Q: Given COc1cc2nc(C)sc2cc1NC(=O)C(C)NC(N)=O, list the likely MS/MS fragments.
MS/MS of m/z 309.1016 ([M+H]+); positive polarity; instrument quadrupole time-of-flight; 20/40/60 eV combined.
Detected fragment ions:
(309.1019,62%) = C13H17N4O3S+; (266.0962,100%) = C12H16N3O2S+; (221.0749,78%) = C11H13N2OS+; (207.0226,21%) = C9H7N2O2S+; (195.0592,76%) = C9H11N2OS+; (191.0277,25%) = C9H7N2OS+; (180.0357,58%) = C8H8N2OS+; (165.0246,23%)
